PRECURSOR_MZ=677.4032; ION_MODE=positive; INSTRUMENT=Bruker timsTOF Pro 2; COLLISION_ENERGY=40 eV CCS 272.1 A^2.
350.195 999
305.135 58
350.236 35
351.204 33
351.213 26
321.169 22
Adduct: [2M+Na]+
Formula: C18H25N5O
Rdbe: 9
Smiles: Cc1ccc(C(CNC(=O)c2cnc(N(C)C)cn2)N(C)C)cc1
